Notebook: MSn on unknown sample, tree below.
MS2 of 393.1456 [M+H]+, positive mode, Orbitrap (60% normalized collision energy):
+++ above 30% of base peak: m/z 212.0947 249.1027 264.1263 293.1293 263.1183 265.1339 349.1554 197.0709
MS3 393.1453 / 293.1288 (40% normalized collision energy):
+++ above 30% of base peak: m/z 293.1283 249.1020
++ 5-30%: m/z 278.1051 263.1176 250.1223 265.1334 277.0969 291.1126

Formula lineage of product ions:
C22H21N2O5+, minus C4H4O3 gives C18H17N2O2+
What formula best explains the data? C22H20N2O5
SMILES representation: CCc1c2c(nc3ccc(O)cc13)-c1cc3c(c(=O)n1C2)COC(=O)C3(O)CC
Annotated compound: 7-Ethyl-10-hydroxycamptothecin
